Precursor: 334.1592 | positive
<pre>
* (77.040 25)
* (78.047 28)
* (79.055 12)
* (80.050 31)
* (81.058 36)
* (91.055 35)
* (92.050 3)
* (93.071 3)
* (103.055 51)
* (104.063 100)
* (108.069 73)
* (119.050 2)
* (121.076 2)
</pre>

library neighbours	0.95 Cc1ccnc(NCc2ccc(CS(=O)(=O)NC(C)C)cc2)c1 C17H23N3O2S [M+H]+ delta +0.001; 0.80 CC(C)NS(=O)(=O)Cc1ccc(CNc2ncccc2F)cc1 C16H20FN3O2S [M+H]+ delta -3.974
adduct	[M+H]+
candidate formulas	C25H19N (+0.5 ppm), C17H23N3O2S (+2.5 ppm), C13H23N3O7 (-5.0 ppm), C16H22F3NO3 (-9.8 ppm); 48 CHNOPSFCl formulas within 10 ppm
formula	C17H23N3O2S
precursor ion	C17H24N3O2S+
diagnostic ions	91.055 = benzyl/tropylium, 77.040 = phenyl
groups	sulfonamide; benzene ring; pyridine
smiles	Cc1cccc(NCc2ccc(CS(=O)(=O)NC(C)C)cc2)n1
name	1-(4-{[(6-methylpyridin-2-yl)amino]methyl}phenyl)-N-(propan-2-yl)methanesulfonamide
instrument	Bruker timsTOF Pro 2
collision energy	60 eV
ccs	177.2
